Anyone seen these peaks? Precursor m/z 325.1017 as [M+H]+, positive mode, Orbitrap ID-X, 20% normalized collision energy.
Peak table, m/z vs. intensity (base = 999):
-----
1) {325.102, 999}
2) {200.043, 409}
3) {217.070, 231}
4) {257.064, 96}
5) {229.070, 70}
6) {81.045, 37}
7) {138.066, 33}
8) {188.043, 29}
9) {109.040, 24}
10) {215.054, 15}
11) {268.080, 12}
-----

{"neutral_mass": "324.0946", "precursor_ion": "C13H12F3N6O+", "formula": "C13H11F3N6O", "groups": "amide, pyridine, imidazole, trifluoromethyl", "smiles": "O=C(Cn1ccnc1)NCc1nnc2cc(C(F)(F)F)ccn12"}
